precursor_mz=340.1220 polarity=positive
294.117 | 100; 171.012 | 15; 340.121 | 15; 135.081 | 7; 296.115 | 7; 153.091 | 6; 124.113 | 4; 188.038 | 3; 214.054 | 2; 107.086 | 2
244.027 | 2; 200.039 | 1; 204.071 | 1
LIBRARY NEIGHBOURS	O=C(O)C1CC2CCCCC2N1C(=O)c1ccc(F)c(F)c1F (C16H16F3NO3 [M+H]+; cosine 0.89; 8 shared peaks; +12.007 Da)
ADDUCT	[M+H]+
CANDIDATE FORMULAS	C17H17N5OS (-1.9 ppm), C16H21NO5S (+2.0 ppm), C15H22N3O2PS (-6.8 ppm), C9H21F3N3O5P (-7.0 ppm), C12H17N7O3S (+9.9 ppm); 65 CHNOPSFCl formulas within 10 ppm
FORMULA	C16H21NO5S
GROUPS	carboxylic acid; methoxy; sulfonamide; benzene ring; pyrrolidine
SMILES	COc1ccccc1S(=O)(=O)N1C(C(=O)O)CC2CCCCC21
NAME	(2S,3aS,7aS)-1-(2-methoxybenzenesulfonyl)-octahydro-1H-indole-2-carboxylic acid
INSTRUMENT	Bruker timsTOF Pro 2
COLLISION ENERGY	20 eV
CCS	166.8
